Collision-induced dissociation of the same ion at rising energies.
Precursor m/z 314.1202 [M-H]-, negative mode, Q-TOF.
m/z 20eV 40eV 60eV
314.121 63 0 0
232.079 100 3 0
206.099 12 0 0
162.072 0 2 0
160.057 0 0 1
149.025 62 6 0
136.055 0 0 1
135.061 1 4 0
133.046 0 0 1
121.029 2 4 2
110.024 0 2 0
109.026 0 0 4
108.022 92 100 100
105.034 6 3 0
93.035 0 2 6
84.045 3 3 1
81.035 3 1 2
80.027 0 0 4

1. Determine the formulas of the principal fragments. 206.099 C12H13FNO-, 149.025 C8H5O3-, 108.022 C6H4O2-
2. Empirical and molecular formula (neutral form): C18H18FNO3
3. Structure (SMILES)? O=C(COc1ccccc1O)N1CCC(c2ccc(F)cc2)C1
